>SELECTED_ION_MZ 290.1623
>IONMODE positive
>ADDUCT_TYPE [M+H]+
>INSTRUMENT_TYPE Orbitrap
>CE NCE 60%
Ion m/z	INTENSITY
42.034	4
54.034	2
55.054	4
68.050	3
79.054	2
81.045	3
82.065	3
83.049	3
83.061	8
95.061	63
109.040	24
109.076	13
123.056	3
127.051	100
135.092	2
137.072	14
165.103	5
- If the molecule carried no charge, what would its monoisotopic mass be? 289.1539
- Molecular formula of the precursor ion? C14H20N5O2+
- List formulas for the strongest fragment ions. 137.072 C7H9N2O+, 109.040 C5H5N2O+, 95.061 C5H7N2+
- Fragment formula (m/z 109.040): C5H5N2O+
- Mass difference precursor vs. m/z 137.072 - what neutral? C7H11N3O
- From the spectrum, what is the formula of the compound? C14H19N5O2
- What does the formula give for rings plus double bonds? 8
- Substructure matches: amide; imidazole; pyrazole
- What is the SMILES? n1(C)cnc(C(=O)NCC2(c3cnn(C)c3)CCCO2)c1
